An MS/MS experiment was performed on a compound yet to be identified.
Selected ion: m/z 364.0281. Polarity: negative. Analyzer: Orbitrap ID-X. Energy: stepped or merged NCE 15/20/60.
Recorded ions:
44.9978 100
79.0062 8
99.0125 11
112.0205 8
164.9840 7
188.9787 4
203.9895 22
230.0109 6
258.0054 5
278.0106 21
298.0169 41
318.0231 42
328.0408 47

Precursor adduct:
[M+HCOO]-
Anyone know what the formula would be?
C13H12F3NOS2
SMILES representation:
O=C(CCC(F)(F)F)NCc1cc(-c2ccsc2)cs1
Name:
N-({[3,3'-bithiophene]-5-yl}methyl)-4,4,4-trifluorobutanamide
